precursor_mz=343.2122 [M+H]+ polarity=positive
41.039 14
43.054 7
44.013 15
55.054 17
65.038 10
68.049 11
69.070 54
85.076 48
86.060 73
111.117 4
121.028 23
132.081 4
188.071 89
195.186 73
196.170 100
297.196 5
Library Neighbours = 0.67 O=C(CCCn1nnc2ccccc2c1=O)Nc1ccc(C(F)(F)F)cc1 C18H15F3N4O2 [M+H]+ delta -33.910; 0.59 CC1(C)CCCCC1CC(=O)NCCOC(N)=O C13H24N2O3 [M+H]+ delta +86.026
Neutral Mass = 342.2056
Candidate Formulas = C9H24F2N10O2 (-0.7 ppm), C19H26N4O2 (-1.9 ppm), C11H28ClFN8O (-2.7 ppm), C13H32Cl2N6 (-4.8 ppm); 18 CHNOPSFCl formulas within 5 ppm
Formula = C19H26N4O2
Precursor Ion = C19H27N4O2+
Fragments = 196.170 C12H22NO+, 86.060 C4H8NO+, 69.070 C5H9+, 68.049 C4H6N+, 65.038 C5H5+, 55.054 C4H7+, 44.013 CH2NO+, 41.039 C3H5+
Groups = amide, benzene ring
Smiles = CC1CCCC(NC(=O)CCCn2nnc3ccccc3c2=O)C1C
Instrument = Orbitrap ID-X, MSn scans merged into one pseudo-MS2
Collision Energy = merged NCE 15/20/40/60
